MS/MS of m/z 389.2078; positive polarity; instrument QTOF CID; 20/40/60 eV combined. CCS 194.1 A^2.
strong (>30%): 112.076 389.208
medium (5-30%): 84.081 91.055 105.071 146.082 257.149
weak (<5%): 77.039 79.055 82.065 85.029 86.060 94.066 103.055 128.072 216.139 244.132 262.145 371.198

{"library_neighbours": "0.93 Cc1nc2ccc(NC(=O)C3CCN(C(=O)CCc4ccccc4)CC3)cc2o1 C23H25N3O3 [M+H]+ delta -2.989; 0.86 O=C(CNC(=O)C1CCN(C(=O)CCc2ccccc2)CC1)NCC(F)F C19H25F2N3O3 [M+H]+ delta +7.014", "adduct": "[M+H]+", "formula": "C21H28N2O5", "fragments": "112.076 C6H10NO+; 105.071 C8H9+; 84.081 C5H10N+", "smiles": "O=C(O)CC1CN(C(=O)C2CCN(C(=O)CCc3ccccc3)CC2)CCO1"}
